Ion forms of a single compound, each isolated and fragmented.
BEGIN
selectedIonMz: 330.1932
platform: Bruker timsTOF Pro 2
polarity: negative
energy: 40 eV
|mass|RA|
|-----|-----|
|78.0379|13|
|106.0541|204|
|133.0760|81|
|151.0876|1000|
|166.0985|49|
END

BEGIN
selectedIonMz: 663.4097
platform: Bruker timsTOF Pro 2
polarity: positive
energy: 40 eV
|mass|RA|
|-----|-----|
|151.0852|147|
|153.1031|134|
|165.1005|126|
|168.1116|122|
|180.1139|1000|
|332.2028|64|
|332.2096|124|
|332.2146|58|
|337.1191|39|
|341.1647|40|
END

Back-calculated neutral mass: 331.2005 from 330.1932 as [M-H]-; 331.2012 from 663.4097 as [2M+H]+.
Formula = C17H25N5O2
Fragments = from the [2M+H]+ precursor, 332.2096 C17H26N5O2+, 180.1139 C9H14N3O+, 165.1005 C9H13N2O+, 153.1031 C8H13N2O+, 151.0852 C8H11N2O+
Name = 1-ethyl-3,5-dimethyl-N-{[(2R,3S)-2-(1H-pyrazol-4-yl)oxan-3-yl]methyl}-1H-pyrazole-4-carboxamide
Smiles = CCn1nc(C)c(C(=O)NCC2CCCOC2c2cn[nH]c2)c1C
